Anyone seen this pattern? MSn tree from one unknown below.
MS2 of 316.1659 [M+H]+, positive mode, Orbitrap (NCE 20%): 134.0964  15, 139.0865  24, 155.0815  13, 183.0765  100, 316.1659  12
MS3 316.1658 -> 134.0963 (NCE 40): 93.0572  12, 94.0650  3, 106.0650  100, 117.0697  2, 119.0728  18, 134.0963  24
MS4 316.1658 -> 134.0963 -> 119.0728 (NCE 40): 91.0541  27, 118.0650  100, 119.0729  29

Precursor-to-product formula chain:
C17H22N3O3+ -(C8H10N2O3)-> C9H12N+ -(CH3)-> C8H9N+
Q: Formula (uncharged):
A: C17H21N3O3
Q: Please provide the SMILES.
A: CC1Cc2ccccc2N1C(=O)CCCN1C(=O)CN(C)C1=O
